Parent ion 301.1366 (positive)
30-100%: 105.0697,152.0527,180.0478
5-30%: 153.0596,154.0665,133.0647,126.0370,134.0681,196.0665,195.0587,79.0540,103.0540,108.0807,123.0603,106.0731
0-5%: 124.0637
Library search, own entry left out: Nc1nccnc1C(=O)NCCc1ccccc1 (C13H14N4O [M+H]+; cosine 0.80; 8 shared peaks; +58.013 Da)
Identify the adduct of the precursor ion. [M+H]+
Neutral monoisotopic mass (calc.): 300.1296
Suggest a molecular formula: C17H20N2OS
Looking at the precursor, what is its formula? C17H21N2OS+
Annotate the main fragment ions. 180.0478 C9H10NOS+, 152.0527 C8H10NS+, 133.0647 C9H9O+, 126.0370 C6H8NS+, 105.0697 C8H9+
Annotated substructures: amide, benzene ring, thiophene
Compound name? 7-METHYL-N-[(4-METHYLPHENYL)METHYL]-4H,5H,6H,7H-THIENO[2,3-B]PYRIDINE-2-CARBOXAMIDE
What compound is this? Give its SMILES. Cc1ccc(CNC(=O)c2cc3c(s2)N(C)CCC3)cc1
Instrument: Orbitrap ID-X
CE: NCE 60
